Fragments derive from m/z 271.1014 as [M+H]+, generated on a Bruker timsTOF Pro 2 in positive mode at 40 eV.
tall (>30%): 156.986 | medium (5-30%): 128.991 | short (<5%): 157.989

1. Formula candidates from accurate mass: C10H19FO5S (+1.5 ppm), C10H17ClF2N2O2 (-2.0 ppm), C13H16ClFN2O (+2.2 ppm), C13H18O4S (+5.7 ppm), C10H14N4O5 (-8.5 ppm); 27 CHNOPSFCl formulas within 10 ppm
2. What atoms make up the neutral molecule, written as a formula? C13H16ClFN2O
3. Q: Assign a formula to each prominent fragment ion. 156.986 C7H3ClFO+, 128.991 C6H3ClF+
4. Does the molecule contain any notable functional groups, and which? amide, primary amine, benzene ring, piperidine, aryl fluoride, aryl chloride
5. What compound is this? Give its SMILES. CC1C(N)CCCN1C(=O)c1ccc(Cl)cc1F
